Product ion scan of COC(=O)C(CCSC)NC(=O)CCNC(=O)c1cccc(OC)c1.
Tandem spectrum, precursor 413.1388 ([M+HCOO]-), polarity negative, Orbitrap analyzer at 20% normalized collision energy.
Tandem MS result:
44.998	11 "CHO2-"
150.055	34
184.042	52
287.102	4
335.105	100
367.131	2
